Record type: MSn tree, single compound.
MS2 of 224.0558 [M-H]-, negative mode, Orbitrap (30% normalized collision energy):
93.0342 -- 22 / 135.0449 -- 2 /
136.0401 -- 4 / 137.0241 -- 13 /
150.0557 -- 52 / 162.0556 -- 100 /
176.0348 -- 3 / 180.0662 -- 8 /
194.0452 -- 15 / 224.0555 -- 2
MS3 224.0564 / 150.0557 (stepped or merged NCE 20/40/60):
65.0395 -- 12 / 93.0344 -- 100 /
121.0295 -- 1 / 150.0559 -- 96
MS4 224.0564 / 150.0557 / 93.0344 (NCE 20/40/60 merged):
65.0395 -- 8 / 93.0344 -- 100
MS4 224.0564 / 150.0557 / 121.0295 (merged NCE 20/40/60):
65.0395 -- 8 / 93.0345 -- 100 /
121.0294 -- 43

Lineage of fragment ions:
C10H10NO5-, minus C2H2O3 gives C8H8NO2-, minus C2H3NO gives C6H5O-
C10H10NO5-, minus C2H2O3 gives C8H8NO2-, minus CH3N gives C7H5O2-
Formula	C10H11NO5
Smiles	O=C(NC(CO)C(=O)O)c1ccccc1O
Name	Madurastatin B2
